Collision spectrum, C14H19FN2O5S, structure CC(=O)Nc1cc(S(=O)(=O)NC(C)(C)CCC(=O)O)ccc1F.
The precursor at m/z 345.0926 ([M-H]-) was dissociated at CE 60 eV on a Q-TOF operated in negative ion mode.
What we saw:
[
ion 77.9646: 260
ion 78.0342: 25
ion 78.9727: 94
ion 79.9803: 490
ion 91.0181: 34
ion 104.0372: 270
ion 105.0213: 34
ion 106.0287: 49
ion 109.0328: 89
ion 125.0514: 160
ion 126.0354: 35
ion 131.0371: 1000
ion 132.0412: 754
ion 147.0563: 442
ion 148.0408: 67
ion 152.0507: 36
ion 172.9959: 32
ion 189.0138: 488
ion 194.9994: 165
ion 211.0181: 881
]
CCS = 170.7
